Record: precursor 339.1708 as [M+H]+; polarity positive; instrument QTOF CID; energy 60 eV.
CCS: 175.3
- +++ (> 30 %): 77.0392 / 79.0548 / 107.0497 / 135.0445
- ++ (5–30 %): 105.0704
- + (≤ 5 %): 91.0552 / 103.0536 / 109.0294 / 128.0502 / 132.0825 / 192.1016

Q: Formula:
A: C20H22N2O3
Q: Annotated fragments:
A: 135.0445 C8H7O2+; 107.0497 C7H7O+; 105.0704 C8H9+; 79.0548 C6H7+; 77.0392 C6H5+
Q: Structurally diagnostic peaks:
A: 91.0552 = benzyl/tropylium; 77.0392 = phenyl
Q: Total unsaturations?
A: 11
Q: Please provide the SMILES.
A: C(=O)(c1ccoc1C1CC1)N1CCCNC(=O)C1Cc1ccccc1
